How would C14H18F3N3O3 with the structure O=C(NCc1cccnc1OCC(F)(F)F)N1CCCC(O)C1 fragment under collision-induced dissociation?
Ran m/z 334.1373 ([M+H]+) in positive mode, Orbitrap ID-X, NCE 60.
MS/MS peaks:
Intense (over 30%): 56.0492; 84.0804
Moderate (5 to 30%): 67.0539; 102.0910; 110.0597; 190.0474
Faint (up to 5%): 55.0540; 92.0491
